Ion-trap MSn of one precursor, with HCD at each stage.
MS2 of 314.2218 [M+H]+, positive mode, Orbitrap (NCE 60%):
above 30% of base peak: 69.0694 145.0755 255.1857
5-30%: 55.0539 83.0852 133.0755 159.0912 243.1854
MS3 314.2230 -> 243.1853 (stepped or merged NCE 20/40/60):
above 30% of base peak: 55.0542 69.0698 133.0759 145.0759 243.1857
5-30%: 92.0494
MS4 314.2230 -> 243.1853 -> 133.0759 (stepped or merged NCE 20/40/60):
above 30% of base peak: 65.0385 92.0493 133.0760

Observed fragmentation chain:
C19H28N3O+ -(C3H5NO)-> C16H23N2+ -(C8H14)-> C8H9N2+
Top-ranked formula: C19H27N3O
Structure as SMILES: CC(=O)NCCc1nc2ccccc2n1CCC1CCCCC1
